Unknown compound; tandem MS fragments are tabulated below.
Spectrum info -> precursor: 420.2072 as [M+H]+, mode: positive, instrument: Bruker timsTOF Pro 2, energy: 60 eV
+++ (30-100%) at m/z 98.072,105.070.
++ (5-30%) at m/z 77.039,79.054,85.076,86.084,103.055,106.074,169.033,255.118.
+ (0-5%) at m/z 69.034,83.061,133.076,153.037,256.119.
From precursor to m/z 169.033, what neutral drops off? C12H21N5O
Structurally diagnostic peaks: 77.039 = phenyl
Give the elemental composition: C20H29N5O3S
IHD? 9
Substructures: amide, sulfonamide, benzene ring, piperazine
Inferred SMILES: Cc1nc(C)n(C(C)CC(=O)N2CCN(S(=O)(=O)c3ccc(C)c(C)c3)CC2)n1
